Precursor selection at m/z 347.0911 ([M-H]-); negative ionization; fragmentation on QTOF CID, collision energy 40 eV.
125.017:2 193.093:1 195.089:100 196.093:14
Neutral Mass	348.0989
Candidate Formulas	C16H17ClN4O3 (-1.6 ppm), C10H22Cl2N4O5 (+4.7 ppm), C14H13F5N4O (-7.4 ppm); 107 CHNOPSFCl formulas within 10 ppm
Formula	C16H17ClN4O3
Smiles	c1cccc(Cl)c1CC(=O)N1CC2COCC2(c2nnc(N)o2)C1
